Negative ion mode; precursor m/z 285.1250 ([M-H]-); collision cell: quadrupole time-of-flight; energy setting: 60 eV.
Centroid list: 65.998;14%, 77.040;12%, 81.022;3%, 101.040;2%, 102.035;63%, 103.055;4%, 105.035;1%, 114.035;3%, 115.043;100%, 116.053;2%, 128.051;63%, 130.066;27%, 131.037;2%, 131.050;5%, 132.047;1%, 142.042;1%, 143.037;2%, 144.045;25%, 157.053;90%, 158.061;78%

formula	C16H18N2O3
smiles	Cn1c(C(=O)NCC2CCCO2)cc(=O)c2ccccc21
